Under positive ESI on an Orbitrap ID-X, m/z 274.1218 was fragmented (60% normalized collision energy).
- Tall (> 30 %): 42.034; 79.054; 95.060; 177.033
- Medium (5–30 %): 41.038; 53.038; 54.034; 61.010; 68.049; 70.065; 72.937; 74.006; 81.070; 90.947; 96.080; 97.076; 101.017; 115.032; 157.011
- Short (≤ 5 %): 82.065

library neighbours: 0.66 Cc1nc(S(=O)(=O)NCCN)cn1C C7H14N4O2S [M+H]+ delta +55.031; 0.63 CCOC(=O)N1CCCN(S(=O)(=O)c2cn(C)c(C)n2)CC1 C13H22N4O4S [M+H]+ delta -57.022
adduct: [M+H]+
neutral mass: 273.1147
formula: C11H19N3O3S
smiles: Cc1nc(S(=O)(=O)N2CCCC2CCO)cn1C
